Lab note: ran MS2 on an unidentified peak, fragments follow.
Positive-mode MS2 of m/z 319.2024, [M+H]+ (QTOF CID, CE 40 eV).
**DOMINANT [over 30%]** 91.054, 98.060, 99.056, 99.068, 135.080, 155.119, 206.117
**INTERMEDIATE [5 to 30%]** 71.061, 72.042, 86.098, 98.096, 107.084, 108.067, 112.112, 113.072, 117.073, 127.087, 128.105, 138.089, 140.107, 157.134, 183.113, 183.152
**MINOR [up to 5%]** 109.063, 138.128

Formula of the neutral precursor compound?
C18H26N2O3
Proposed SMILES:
c1ccc(C)cc1OC(C)C(=O)N1CCNC(=O)C1CCCC
